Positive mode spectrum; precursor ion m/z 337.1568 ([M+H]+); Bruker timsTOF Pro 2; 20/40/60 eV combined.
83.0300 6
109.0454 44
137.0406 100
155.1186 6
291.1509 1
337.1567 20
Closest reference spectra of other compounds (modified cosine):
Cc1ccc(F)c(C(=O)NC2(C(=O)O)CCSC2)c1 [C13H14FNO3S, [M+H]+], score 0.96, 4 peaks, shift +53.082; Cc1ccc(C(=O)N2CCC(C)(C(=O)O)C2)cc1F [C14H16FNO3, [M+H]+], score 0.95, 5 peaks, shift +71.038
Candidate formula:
C17H21FN2O4
MS2 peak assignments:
155.1186 C8H15N2O+, 137.0406 C8H6FO+, 109.0454 C7H6F+
Which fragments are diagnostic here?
109.0454 = fluorobenzyl
Notes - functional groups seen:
carboxylic acid; amide; tertiary amine; benzene ring; piperazine; aryl fluoride
Structure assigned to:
3-[4-(4-fluoro-2-methylbenzoyl)piperazin-1-yl]oxolane-3-carboxylic acid
Structure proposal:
c1cc(C(=O)N2CCN(C3(C(=O)O)CCOC3)CC2)c(C)cc1F
